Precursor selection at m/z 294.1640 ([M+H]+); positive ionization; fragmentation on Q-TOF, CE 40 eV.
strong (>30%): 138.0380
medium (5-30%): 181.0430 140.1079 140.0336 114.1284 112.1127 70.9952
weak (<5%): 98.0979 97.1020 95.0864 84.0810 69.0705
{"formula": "C15H23N3OS", "smiles": "O=C(NCc1csc(C2CC2)n1)N1CCCCCCC1", "name": "N-[(2-cyclopropyl-1,3-thiazol-4-yl)methyl]azocane-1-carboxamide"}
